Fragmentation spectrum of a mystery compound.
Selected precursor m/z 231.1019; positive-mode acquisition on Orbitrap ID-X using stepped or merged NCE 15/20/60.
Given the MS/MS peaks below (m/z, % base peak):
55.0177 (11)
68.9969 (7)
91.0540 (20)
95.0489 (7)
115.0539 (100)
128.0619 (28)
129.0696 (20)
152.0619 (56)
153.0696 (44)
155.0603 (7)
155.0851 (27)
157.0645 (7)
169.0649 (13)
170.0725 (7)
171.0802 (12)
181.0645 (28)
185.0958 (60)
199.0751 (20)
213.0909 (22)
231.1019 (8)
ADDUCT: [M+H]+
FORMULA: C14H14O3
CLASS: Kavalactones
SMILES: c1ccccc1C=CC1CC(OC)=CC(=O)O1
NAME: Kawain
